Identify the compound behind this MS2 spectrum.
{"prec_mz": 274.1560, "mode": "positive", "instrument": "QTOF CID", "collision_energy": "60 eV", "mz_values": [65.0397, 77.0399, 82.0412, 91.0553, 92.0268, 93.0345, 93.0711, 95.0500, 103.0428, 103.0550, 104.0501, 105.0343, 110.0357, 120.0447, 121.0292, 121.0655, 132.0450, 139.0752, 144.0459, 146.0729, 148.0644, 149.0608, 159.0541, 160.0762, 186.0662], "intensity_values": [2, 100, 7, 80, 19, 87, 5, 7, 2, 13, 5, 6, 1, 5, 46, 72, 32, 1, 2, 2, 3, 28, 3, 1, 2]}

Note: [M+H]+ assumed; M = 274.1560 - 1.0073 = 273.1487 Da.
The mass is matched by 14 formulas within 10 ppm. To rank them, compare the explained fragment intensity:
C15H19N3O2 +3.6 ppm, 99%
C8H16FN9O +9.3 ppm, 94%
C10H20ClN7 +6.8 ppm, 92%
The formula C15H19N3O2 best accounts for the observed fragments, at +3.6 ppm and RDBE 8.
Peak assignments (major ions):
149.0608 C9H9O2+, loss of C6H11N3
132.0450 C8H6NO+, loss of C7H14N2O
121.0655 C8H9O+, loss of C7H11N3O
121.0292 C7H5O2+, loss of C8H15N3
103.0550 C8H7+, loss of C7H13N3O2
93.0345 C6H5O+, loss of C9H15N3O
92.0268 C4H2N3+, loss of C11H18O2
91.0553 C7H7+, loss of C8H13N3O2
77.0399 C6H5+, loss of C9H15N3O2; phenyl
Annotation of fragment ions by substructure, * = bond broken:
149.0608 *C(=O)c1cccc(OCC)c1
121.0655 *c1cccc(OCC)c1
121.0292 *Oc1cccc(C(*)=O)c1
93.0345 *Oc1cccc(*)c1
Final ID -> CCOc1cccc(C(=O)Nc2cnn(C(C)C)c2)c1 | C15H19N3O2
